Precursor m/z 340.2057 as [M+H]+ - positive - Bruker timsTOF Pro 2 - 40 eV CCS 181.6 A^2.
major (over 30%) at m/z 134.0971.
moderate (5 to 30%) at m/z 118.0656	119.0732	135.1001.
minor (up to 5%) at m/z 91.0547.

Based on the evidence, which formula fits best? C17H29N3O2S
SMILES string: CCCS(=O)(=O)NC1CCN(Cc2ccccc2N(C)C)CC1
